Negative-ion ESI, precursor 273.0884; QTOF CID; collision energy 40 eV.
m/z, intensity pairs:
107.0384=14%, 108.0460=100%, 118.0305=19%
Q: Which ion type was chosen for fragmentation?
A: [M-H]-
Q: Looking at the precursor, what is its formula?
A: C14H13N2O4-
Q: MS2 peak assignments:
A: 118.0305 C7H4NO-; 108.0460 C6H6NO-; 107.0384 C6H5NO-
Q: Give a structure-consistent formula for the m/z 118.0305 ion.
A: C7H4NO-
Q: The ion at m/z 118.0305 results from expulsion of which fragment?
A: C7H9NO3
Q: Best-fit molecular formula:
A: C14H14N2O4
Q: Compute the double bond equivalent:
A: 9
Q: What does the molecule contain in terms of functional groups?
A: amide; phenol; benzene ring; furan
Q: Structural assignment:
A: CC(NC(=O)c1ccoc1)C(=O)Nc1ccccc1O
